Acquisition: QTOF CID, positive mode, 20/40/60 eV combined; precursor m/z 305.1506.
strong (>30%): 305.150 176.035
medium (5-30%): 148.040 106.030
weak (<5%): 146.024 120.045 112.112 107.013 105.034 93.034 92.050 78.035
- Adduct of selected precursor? [M+H]+
- Proposed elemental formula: C16H20N2O4
- Top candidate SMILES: CC1CC(CO)CCN1C(=O)c1cccc2c1OCC(=O)N2
